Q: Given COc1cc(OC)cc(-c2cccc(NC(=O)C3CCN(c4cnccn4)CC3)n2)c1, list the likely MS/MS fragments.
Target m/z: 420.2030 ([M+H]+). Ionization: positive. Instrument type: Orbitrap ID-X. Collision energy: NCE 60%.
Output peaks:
55.0542 5 C4H7+
67.0542 3 C5H7+
81.0447 2 C4H5N2+
93.0573 3 C6H7N+
95.0491 2 C6H7O+
96.0556 3 C4H6N3+
97.0397 3
108.0556 100 C5H6N3+
134.0713 23 C7H8N3+
146.0713 3 C8H8N3+
160.0871 3 C9H10N3+
162.1027 26 C9H12N3+
172.0871 7 C10H10N3+
173.0713 3 C10H9N2O+
188.0946 3 C11H12N2O+
190.0976 7 C10H12N3O+
214.0866 2 C13H12NO2+
216.0896 14 C12H12N2O2+
231.1131 17 C13H15N2O2+
